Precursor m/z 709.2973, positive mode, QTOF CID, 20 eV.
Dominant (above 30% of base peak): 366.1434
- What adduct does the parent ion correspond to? [2M+Na]+
- Write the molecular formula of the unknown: C18H21N3O4
- Which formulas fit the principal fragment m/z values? 366.1434 C18H21N3NaO4+
